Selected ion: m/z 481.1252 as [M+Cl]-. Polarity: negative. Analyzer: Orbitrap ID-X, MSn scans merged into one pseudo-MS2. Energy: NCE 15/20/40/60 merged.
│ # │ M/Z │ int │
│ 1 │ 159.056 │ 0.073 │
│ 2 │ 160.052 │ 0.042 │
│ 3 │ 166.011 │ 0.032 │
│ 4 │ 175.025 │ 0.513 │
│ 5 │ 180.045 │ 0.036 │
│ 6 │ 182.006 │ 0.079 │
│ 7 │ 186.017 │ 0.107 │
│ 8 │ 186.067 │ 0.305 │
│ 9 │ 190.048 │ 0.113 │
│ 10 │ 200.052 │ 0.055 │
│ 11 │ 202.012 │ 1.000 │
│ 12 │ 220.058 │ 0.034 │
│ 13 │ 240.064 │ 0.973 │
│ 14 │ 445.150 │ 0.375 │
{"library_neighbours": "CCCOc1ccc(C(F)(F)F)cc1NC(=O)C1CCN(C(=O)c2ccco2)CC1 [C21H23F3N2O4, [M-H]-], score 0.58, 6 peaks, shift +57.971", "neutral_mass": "446.1566", "formula": "C22H21F3N4O3", "fragments": "445.150 C22H20F3N4O3-; 240.064 C12H9F3NO-; 202.012 C8H3F3NO2-; 190.048 C8H7F3NO-; 186.067 C10H8N3O-", "smiles": "COc1ccc(C(F)(F)F)cc1NC(=O)C1CCCN(c2ccc(-c3ccco3)nn2)C1"}
